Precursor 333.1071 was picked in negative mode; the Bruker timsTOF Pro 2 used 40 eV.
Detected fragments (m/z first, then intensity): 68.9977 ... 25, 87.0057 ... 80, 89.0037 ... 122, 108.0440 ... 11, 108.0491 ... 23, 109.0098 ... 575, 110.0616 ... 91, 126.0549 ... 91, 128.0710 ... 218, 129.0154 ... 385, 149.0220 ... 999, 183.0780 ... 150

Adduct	[M-H]-
Fragments	183.0780 C8H11N2O3-, 149.0220 C6H4F3O-, 129.0154 C6H3F2O-, 128.0710 C6H10NO2-, 109.0098 C6H2FO-
Formula	C14H17F3N2O4
Name	4-({[5-methyl-2-(trifluoromethyl)furan-3-yl]formamido}methyl)oxane-4-carboxamide
Smiles	Cc1cc(C(=O)NCC2(C(N)=O)CCOCC2)c(C(F)(F)F)o1
